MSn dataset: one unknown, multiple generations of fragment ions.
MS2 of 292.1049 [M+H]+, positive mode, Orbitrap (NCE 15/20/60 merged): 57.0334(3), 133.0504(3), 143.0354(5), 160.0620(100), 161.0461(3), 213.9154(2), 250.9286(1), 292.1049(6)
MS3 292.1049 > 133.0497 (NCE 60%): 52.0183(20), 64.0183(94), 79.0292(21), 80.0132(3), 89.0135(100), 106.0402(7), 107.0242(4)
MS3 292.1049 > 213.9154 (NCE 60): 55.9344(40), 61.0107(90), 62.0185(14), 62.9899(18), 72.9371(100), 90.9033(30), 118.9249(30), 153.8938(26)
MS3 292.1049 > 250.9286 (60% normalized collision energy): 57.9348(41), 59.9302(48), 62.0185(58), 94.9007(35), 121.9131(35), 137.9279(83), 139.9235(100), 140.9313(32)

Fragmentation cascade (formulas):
C12H14N5O4+ -(C7H5N5)-> C5H9O4+
formula: C12H13N5O4
np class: Carbohydrates > Nucleosides
name: Toyocamycin
smiles: N#Cc1cn(C2OC(CO)C(O)C2O)c2ncnc(N)c12
main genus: Streptomyces
